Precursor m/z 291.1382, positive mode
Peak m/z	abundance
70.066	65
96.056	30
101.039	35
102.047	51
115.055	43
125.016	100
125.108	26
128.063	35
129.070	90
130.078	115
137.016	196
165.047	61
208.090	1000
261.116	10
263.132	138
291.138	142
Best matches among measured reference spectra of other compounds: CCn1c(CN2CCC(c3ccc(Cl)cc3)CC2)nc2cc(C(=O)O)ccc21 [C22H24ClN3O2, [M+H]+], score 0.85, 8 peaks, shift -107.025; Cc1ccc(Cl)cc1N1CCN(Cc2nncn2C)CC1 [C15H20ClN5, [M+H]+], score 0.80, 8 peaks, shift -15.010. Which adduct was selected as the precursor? [M+H]+. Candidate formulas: C20H18O2 (+0.8 ppm), C14H24Cl2N2 (-2.5 ppm), C15H19ClN4 (+3.8 ppm), C9H20F2N2O6 (+6.8 ppm); 26 CHNOPSFCl formulas within 10 ppm. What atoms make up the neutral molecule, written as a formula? C15H19ClN4. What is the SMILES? Cn1nncc1CN1CCC(c2ccc(Cl)cc2)CC1. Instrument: Bruker timsTOF Pro 2. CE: 20/40/60 eV combined. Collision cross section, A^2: 177.8.
